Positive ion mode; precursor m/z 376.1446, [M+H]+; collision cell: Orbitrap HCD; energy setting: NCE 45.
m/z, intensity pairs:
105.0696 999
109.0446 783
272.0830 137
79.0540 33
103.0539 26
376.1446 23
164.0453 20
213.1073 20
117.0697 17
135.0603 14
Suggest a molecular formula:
C22H18FN3O2
Predicted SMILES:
O=c1c2ncccc2n(Cc2ccccc2F)c(=O)n1CCc1ccccc1
